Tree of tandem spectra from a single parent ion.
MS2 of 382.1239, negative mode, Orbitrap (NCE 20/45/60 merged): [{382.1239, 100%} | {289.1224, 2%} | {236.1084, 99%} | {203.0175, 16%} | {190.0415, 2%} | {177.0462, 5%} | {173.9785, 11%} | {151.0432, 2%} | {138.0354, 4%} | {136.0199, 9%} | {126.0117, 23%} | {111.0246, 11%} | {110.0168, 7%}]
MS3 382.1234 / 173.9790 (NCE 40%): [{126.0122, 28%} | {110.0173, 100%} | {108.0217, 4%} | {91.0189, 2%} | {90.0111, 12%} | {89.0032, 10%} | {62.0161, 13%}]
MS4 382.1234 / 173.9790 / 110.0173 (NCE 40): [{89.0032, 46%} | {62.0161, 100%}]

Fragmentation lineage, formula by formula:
C17H21FN3O4S-, minus C11H18N3O gives C6H3FO3S-, minus O2S gives C6H3FO-
ADDUCT: [M-H]-
FORMULA: C17H22FN3O4S
SMILES: CCOc1ccc(S(=O)(=O)Nc2cnn(CC3CCOCC3)c2)cc1F
